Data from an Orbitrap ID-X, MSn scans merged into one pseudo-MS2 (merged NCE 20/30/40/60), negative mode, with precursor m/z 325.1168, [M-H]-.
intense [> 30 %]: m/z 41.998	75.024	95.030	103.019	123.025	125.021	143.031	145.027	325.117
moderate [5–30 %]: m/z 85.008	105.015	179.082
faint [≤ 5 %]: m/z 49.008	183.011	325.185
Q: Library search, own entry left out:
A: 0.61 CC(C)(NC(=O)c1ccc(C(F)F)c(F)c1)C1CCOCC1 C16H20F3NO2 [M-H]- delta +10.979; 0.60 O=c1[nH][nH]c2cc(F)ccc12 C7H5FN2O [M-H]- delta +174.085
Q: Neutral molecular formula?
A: C16H17F3N2O2
Q: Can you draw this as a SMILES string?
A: O=C1CCC(NC(=O)c2cccc(C(F)F)c2F)C2(CCC2)N1
